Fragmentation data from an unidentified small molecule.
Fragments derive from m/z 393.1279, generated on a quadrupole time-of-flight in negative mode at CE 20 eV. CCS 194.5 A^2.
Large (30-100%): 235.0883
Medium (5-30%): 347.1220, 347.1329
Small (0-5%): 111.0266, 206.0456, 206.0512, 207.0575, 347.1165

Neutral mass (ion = [M+HCOO]-): 393.1279 - 44.9982 = 348.1297 Da.
Formula: C18H21FN2O2S, -3.1 ppm, RDBE 9 (one of 85 candidates at 10 ppm).
The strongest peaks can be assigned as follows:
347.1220 C18H20FN2O2S-, loss of formic acid from the adduct (CH2O2)
235.0883 C12H12FN2O2-, loss of C7H10O2S
111.0266 C6H7S-, loss of C13H15FN2O4
Here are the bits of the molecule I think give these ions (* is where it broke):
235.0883 *C(=O)N(CC)CC(=O)NCc1ccc(F)cc1
111.0266 *c1ccc(CC)s1
Name: 2-[N-ethyl-1-(5-ethylthiophen-2-yl)formamido]-N-[(4-fluorophenyl)methyl]acetamide; Formula: C18H21FN2O2S; SMILES: s1c(CC)ccc1C(=O)N(CC)CC(=O)NCc1ccc(F)cc1
